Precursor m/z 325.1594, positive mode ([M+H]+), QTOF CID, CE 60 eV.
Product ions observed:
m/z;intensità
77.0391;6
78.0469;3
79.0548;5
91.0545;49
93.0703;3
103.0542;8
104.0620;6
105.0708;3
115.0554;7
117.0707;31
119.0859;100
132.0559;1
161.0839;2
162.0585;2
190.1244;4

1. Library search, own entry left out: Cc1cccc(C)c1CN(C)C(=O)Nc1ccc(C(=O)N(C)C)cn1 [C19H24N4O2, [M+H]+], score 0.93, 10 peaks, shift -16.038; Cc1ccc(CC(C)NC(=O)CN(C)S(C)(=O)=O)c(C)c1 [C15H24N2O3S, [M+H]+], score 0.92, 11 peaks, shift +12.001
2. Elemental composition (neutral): C16H24N2O3S
3. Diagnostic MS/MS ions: 91.0545 = benzyl/tropylium; 77.0391 = phenyl
4. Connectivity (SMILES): O=S1(=O)CCN(CCNC(=O)Cc2ccccc2CC)CC1
5. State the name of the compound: N-[2-(1,1-dioxo-1lambda6-thiomorpholin-4-yl)ethyl]-2-(2-ethylphenyl)acetamide
